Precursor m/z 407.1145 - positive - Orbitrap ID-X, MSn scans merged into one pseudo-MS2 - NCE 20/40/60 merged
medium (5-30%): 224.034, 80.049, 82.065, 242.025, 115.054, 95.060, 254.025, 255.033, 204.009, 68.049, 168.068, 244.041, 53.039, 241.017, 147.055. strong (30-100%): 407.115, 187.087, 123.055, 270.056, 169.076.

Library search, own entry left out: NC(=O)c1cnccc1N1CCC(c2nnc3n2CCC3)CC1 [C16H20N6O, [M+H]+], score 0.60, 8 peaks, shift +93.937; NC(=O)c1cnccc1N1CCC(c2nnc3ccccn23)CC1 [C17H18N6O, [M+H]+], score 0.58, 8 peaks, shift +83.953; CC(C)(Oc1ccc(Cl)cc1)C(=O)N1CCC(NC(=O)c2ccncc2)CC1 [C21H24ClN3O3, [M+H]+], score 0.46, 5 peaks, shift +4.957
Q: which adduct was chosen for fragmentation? [M+H]+
Proposed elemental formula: C19H17F3N4OS
Any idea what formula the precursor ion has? C19H18F3N4OS+
Annotation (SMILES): NC(=O)c1cnccc1N1CCC(c2nc3cc(C(F)(F)F)ccc3s2)CC1
